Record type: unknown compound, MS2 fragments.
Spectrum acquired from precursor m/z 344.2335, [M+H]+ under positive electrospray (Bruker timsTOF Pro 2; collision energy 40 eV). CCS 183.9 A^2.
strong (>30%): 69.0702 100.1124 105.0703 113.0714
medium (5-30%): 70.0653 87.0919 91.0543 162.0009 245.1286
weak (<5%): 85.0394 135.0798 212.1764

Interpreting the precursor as [M+H]+ gives M = 344.2335 - 1.0073, i.e. 343.2262 Da.
Accurate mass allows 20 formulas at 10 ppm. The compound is C20H29N3O2 (+0.7 ppm, 8 rings plus double bonds).
Product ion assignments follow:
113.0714 C5H9N2O+, loss of C15H21NO
105.0703 C8H9+, loss of C12H21N3O2
100.1124 C6H14N+, loss of C14H16N2O2
91.0543 C7H7+, loss of C13H23N3O2; benzyl/tropylium
69.0702 C5H9+, loss of C15H21N3O2
What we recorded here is 3-(cyclobutylmethyl)-3-methyl-1-[1-(3-phenylpropanoyl)pyrrolidin-3-yl]urea, with formula C20H29N3O2 and SMILES c1cccc(CCC(=O)N2CCC(NC(=O)N(C)CC3CCC3)C2)c1.
